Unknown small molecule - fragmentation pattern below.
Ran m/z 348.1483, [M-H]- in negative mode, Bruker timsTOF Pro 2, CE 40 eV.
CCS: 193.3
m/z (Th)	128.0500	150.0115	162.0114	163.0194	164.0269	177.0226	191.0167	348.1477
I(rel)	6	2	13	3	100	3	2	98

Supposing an [M-H]- ion, M works out to 348.1483 + 1.0073 = 349.1556 Da.
Formula: C18H24ClN3O2, -0.4 ppm, RDBE 8 (one of 53 candidates at 10 ppm).
What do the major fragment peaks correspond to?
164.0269 C9H7ClN-, loss of C9H16N2O2
162.0114 C9H5ClN-, loss of C9H18N2O2
128.0500 C9H6N-, loss of C9H17ClN2O2
Best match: N(CC1(COC)CCNCC1)C(=O)Cc1c[nH]c2cc(Cl)ccc12 [C18H24ClN3O2]
